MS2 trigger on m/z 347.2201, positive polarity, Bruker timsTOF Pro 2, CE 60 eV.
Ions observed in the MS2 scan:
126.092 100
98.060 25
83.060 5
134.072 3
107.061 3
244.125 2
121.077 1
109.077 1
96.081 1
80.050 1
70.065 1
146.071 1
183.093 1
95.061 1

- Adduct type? [M+H]+
- Neutral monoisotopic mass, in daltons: 346.2117
- Ion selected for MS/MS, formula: C17H27N6O2+
- Fragmentation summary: 126.092 C7H12NO+, 98.060 C5H8NO+, 83.060 C4H7N2+
- m/z 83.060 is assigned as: C4H7N2+
- Which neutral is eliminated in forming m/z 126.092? C10H15N5O
- Which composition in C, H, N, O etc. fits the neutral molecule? C17H26N6O2
- how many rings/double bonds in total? 8
- What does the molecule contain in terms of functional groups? amide, tertiary amine, morpholine, imidazole, pyrazole
- SMILES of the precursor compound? CCN1CCOC(CNC(=O)Cc2cnn(C)c2)C1c1nccn1C
